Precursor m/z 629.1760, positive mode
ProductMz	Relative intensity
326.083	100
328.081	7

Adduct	[2M+Na]+
Neutral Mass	303.0929
Formula	C16H17NO3S
Rdbe	9
Instrument	Bruker timsTOF Pro 2
Collision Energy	20/40/60 eV combined
Ccs	239.1
